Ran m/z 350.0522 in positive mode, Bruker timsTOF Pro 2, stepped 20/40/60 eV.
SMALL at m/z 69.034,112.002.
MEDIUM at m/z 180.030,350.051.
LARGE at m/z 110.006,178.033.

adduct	[M+H]+
formula	C16H15NO4S2
smiles	Cc1oc(-c2cccs2)nc1COc1cccc(S(C)(=O)=O)c1
